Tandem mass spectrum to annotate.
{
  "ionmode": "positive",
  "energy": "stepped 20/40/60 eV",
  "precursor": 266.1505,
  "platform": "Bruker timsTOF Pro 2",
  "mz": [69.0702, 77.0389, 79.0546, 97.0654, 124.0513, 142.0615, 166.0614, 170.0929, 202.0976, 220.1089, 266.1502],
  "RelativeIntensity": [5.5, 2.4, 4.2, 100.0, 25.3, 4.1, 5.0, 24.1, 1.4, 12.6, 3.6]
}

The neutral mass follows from [M+H]+ as 266.1505 - 1.0073 = 265.1432 Da.
With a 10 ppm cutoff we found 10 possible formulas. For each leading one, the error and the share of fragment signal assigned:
C13H19N3O3 +2.2 ppm, 99%
C11H21F2N3S +3.0 ppm, 84%
C11H24NO4P -4.0 ppm, 96%
C8H20ClN7O +5.4 ppm, 83%
Candidate C13H19N3O3 preferred (+2.2 ppm, RDBE 6); candidates such as C11H24NO4P achieve the same coverage only with more heteroatom kinds.
Major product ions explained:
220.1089 C11H14N3O2+, loss of ethanol (C2H6O)
170.0929 C7H12N3O2+, loss of C6H8O
166.0614 C7H8N3O2+, loss of C6H12O
142.0615 C5H8N3O2+, loss of C8H12O
124.0513 C5H6N3O+, loss of C8H14O2
97.0654 C6H9O+, loss of C7H11N3O2
79.0546 C6H7+, loss of C7H13N3O3
69.0702 C5H9+, loss of C8H11N3O3
Which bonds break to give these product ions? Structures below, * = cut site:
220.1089 *C(=O)c1cn(C)nc1NC(=O)C1CC1(C)C
170.0929 *Nc1nn(C)cc1C(=O)OCC
166.0614 *Nc1nn(C)cc1C(=O)OCC
142.0615 *Nc1nn(C)cc1C(=O)O*
The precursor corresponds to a C13H19N3O3 species with structure CCOC(=O)c1cn(C)nc1NC(=O)C1CC1(C)C.
Isomers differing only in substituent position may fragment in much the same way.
